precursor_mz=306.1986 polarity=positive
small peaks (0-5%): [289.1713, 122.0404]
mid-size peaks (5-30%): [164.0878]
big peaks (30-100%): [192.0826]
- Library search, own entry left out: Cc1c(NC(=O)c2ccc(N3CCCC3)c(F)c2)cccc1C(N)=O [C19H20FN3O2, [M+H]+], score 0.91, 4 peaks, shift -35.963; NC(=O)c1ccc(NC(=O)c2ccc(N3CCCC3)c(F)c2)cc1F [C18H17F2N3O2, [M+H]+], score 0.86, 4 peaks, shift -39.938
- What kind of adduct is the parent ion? [M+H]+
- Which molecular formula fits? C17H24FN3O
- Which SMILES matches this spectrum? C1(CN)CCCC1NC(=O)c1ccc(N2CCCC2)c(F)c1
- Instrument: Bruker timsTOF Pro 2
- CE: 40 eV
